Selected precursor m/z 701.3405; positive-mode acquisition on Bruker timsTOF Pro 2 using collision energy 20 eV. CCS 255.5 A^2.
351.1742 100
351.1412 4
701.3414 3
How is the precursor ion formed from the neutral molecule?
[2M+H]+
Molecular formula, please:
C18H26N2O3S
